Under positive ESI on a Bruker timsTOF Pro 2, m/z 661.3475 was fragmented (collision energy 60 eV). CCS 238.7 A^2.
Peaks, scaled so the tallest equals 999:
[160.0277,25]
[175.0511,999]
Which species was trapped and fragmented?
[2M+H]+
What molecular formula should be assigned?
C17H22N4O3
MS2 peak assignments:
175.0511 C9H7N2O2+
Substructure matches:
amide, lactam, methoxy, pyridine, pyrazole
Structure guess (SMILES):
COc1cccn2ncc(C(=O)N(CC3CCC(=O)N3)C(C)C)c12
Record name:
4-methoxy-N-[(5-oxopyrrolidin-2-yl)methyl]-N-(propan-2-yl)pyrazolo[1,5-a]pyridine-3-carboxamide
